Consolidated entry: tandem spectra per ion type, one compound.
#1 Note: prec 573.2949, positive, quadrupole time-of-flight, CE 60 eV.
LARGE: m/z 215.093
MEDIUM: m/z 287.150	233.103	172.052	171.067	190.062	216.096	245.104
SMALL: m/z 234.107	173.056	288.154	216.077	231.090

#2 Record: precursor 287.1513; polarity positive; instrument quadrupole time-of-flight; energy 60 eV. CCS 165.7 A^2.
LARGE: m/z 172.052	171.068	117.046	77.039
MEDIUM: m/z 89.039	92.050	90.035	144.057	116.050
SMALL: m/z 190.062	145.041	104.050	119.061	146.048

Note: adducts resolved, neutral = 286.1438 from 573.2949 as [2M+H]+, 286.1440 from 287.1513 as [M+H]+.
formula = C15H18N4O2
fragments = from the [2M+H]+ precursor, 287.150 C15H19N4O2+, 233.103 C11H13N4O2+, 215.093 C11H11N4O+, 172.052 C9H6N3O+, 171.067 C9H7N4+
smiles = CC1CCOCCN1C(=O)c1ncn(-c2ccccc2)n1
